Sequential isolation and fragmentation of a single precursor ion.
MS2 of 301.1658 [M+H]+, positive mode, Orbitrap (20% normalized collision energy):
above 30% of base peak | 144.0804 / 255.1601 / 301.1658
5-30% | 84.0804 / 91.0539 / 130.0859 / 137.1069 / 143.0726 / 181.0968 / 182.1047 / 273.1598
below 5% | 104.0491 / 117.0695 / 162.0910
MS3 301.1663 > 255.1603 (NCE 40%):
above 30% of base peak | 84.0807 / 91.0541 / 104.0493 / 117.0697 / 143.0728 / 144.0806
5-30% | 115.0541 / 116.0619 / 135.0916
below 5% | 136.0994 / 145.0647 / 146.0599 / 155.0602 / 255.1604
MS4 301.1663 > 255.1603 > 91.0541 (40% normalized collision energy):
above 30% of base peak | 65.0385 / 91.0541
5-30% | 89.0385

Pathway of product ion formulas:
C16H21N4O2+ -(CH2O2)-> C15H19N4+ -(C8H12N4)-> C7H7+
{"formula": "C16H20N4O2", "smiles": "O=C(O)C1CCCCN1Cc1cn(Cc2ccccc2)nn1"}
